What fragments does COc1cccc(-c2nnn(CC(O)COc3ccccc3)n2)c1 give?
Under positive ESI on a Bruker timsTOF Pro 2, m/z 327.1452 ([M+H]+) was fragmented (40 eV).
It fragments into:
77.0393:58[C6H5+] 79.0551:25[C6H7+] 105.0705:69[C8H9+] 107.0497:33[C7H7O+] 108.0573:44 120.0574:24 134.0607:100 149.0714:95
CCS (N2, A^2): 180.7
